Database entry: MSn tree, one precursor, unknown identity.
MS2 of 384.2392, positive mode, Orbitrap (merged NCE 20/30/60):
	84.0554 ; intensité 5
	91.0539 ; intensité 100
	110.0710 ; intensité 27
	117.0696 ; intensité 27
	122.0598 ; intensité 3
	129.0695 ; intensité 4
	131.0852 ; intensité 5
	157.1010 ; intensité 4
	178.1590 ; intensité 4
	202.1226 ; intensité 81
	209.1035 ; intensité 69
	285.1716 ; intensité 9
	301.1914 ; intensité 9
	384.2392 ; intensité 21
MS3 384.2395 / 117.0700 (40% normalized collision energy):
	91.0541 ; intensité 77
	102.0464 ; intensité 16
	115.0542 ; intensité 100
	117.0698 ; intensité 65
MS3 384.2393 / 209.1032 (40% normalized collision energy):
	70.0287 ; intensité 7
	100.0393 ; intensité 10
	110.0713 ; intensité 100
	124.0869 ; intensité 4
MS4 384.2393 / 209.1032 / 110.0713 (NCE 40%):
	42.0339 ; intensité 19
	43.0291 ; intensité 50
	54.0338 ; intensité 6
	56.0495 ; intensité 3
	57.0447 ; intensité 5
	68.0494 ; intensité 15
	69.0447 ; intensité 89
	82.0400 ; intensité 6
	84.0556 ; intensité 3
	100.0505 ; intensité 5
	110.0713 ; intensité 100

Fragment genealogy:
C21H30N5O2+, minus C12H21N5O2 gives C9H9+
C21H30N5O2+, minus C12H17N gives C9H13N4O2+, minus C4H5NO2 gives C5H8N3+
Which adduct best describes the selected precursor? [M+H]+
Provide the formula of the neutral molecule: C21H29N5O2
Structure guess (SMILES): COC1CC(c2nncn2C)N(C(=O)N2CCC(Cc3ccccc3)CC2)C1
